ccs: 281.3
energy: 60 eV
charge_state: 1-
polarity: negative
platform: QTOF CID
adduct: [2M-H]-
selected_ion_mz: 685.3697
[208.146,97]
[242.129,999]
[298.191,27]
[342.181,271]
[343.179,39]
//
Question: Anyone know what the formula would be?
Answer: C19H25N3O3
Question: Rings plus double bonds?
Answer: 9
Question: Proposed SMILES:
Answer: c1(CN(C)C(=O)c2cnn(C(C)(C)C)c2CC)ccc(C(=O)O)cc1
